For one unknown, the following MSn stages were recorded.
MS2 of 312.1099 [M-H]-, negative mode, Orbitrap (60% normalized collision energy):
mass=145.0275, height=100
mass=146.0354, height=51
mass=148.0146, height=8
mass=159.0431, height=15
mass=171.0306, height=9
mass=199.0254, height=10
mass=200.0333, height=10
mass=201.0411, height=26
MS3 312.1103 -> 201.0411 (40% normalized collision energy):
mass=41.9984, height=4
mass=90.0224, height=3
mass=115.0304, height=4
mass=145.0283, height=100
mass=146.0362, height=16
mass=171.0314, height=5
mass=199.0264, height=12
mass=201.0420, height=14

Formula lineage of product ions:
C15H14N5O3- -(C6H9NO)-> C9H5N4O2-
{"formula": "C15H15N5O3", "smiles": "O=C(c1cc2c(=O)nc[nH]c2cn1)N1CCN(C2CC2)C(=O)C1"}
